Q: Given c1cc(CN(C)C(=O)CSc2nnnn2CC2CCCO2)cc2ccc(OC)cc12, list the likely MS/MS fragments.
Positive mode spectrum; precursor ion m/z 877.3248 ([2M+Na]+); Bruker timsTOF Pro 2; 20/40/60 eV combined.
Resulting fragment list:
|Peak m/z|Height|ion|
|-----|-----|-----|
|450.157|100|C21H25N5NaO3S+|
|422.151|46||
|296.072|8|C15H15NNaO2S+|
|877.325|7||
Ion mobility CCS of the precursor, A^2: 279.8
